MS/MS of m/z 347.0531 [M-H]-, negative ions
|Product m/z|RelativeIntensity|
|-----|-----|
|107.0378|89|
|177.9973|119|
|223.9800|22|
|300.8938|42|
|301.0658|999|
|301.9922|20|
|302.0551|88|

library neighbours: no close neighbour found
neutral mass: 348.0602
formula: C16H16N2O3S2
fragments: 302.0551 C15H14N2OS2-; 301.0658 C15H13N2O3S-; 177.9973 C8H4NO2S-; 107.0378 C6H5NO-
smiles: COc1ccc(NC(=O)C2CSCN2C(=O)c2ccsc2)cc1
instrument: Bruker timsTOF Pro 2
collision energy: stepped 20/40/60 eV
ccs: 189.6
